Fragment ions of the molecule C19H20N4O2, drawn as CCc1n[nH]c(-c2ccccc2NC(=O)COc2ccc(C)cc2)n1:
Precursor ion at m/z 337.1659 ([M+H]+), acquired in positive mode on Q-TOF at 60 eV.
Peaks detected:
71.0607 8.7;
77.0389 13.8 C6H5+;
91.0550 100.0 C7H7+;
104.0504 7.0 C7H6N+;
117.0581 24.7 C8H7N+;
119.0623 8.8;
129.0457 14.4 C8H5N2+;
131.0611 7.2;
146.0719 7.7 C8H8N3+;
188.1060 7.3;
201.1141 9.3 C11H13N4+;
211.0988 9.3 C12H11N4+
CCS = 184.7
